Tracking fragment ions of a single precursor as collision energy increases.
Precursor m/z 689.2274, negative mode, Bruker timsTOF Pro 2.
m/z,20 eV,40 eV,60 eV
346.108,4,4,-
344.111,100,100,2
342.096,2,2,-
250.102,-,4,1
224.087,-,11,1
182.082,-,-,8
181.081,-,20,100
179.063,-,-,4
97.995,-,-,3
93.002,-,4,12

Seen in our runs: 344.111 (C14H22N3O3S2-) tops the low-energy scan, 181.081 (C9H13N2S-) tops the high-energy scan.
ADDUCT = [2M-H]-
FORMULA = C14H23N3O3S2
SMILES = CCS(=O)(=O)CCNC(=O)Nc1ncc(C2CCCCC2)s1
